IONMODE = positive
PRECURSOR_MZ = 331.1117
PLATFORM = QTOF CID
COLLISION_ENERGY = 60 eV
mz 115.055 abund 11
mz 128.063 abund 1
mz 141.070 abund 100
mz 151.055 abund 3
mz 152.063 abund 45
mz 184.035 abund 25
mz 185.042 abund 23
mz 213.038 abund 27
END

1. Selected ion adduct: [M+H]+
2. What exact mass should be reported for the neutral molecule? 330.1038
3. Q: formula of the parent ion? C17H19N2O3S+
4. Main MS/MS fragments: 213.038 C13H9OS+, 185.042 C12H9S+, 184.035 C12H8S+
5. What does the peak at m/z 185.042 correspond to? C12H9S+
6. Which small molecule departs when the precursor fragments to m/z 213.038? C4H10N2O2
7. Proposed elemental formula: C17H18N2O3S
8. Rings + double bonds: 10
9. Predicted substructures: amide; alcohol; benzene ring; thiophene
10. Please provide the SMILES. C(=O)(NC)C(O)CNC(=O)c1cc2c(s1)-c1ccccc1CC2
